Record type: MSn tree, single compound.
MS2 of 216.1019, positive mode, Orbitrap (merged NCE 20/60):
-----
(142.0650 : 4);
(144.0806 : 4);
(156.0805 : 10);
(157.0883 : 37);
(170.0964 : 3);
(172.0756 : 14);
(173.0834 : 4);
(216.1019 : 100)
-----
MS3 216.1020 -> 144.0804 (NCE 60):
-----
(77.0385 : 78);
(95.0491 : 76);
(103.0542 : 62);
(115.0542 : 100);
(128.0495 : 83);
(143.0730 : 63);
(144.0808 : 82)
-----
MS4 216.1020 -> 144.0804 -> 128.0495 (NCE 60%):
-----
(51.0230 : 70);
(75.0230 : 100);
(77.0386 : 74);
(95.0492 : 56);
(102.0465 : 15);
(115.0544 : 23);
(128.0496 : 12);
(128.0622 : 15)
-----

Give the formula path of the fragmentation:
C13H14NO2+ -(C3H4O2)-> C10H10N+ -(CH4)-> C9H6N+
- Anyone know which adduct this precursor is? [M+H]+
- Predicted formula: C13H13NO2
- Compound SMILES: CCc1c(C)nc2ccccc2c1C(=O)O
